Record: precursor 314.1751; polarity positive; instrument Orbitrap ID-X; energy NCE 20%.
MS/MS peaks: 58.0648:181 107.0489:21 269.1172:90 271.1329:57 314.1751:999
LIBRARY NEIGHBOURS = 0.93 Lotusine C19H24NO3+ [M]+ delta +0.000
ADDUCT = [M]+
FORMULA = C19H24NO3+
PRECURSOR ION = C19H24NO3+
FRAGMENTS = 271.1329 C17H19O3+, 269.1172 C17H17O3+, 58.0648 C3H8N+
NEUTRAL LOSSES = C2H7N (dimethylamine or ethylamine) to 269.1172
CLASS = Isoquinolines and derivatives
SMILES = COc1cc2c(cc1O)C(Cc1ccc(O)cc1)[N+](C)(C)CC2
NAME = Magnocurarine
